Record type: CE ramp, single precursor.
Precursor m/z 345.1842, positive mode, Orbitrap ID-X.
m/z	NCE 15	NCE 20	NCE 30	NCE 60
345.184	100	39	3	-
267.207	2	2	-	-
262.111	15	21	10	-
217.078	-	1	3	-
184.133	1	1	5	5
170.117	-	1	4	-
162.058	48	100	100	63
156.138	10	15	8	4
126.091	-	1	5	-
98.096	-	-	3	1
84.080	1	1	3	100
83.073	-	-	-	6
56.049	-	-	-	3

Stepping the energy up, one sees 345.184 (C16H29N2O4S+) lose its lead to 84.080 (C5H10N+).
Question: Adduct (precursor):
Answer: [M+H]+
Question: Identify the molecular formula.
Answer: C16H28N2O4S
Question: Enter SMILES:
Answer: CS(=O)(=O)N1CCCCC1C(=O)N1CCC(C2CCOCC2)C1
